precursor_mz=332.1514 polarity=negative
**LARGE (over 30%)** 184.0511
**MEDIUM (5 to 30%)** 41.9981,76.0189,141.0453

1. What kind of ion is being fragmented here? [M-H]-
2. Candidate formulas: C19H19N5O (-0.9 ppm), C11H23N7O3S (+1.1 ppm), C11H21ClFN9 (-1.7 ppm), C16H28FNOS2 (-2.9 ppm), C12H25F2NO7 (-3.7 ppm); 17 CHNOPSFCl formulas within 5 ppm
3. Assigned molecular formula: C19H19N5O
4. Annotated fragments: 184.0511 C10H6N3O-; 141.0453 C9H5N2-; 76.0189 C5H2N-; 41.9981 CNO-
5. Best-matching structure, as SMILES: O=C(Nc1cccc(-c2ccn[nH]2)c1)c1ccc(N2CCCC2)nc1
6. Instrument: Orbitrap ID-X
7. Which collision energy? NCE 60%
